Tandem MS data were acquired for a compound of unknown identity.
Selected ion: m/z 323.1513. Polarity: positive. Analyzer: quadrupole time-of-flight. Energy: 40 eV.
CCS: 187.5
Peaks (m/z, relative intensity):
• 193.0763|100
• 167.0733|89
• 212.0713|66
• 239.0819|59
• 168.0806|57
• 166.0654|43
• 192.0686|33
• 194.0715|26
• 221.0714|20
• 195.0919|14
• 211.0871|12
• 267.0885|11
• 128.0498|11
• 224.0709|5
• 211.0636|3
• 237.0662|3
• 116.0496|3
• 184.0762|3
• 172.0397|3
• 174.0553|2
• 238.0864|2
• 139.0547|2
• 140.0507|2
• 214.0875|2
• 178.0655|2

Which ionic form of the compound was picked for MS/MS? [M+H]+. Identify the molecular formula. C18H18N4O2. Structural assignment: CC(C)(C)n1cc(C=Cc2cc(C(=O)O)c3ccccc3n2)nn1.
